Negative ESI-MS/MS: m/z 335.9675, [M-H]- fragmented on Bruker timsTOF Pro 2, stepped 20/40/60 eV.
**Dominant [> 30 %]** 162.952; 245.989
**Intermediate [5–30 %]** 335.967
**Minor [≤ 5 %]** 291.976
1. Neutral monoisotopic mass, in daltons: 336.9742
2. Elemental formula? C12H10Cl2FNO3S
3. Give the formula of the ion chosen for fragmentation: C12H9Cl2FNO3S-
4. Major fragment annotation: 245.989 C10H7Cl2FNO-, 162.952 C6H2Cl2F-
5. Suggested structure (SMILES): O=C(NC1(C(=O)O)CCSC1)c1cc(F)c(Cl)cc1Cl
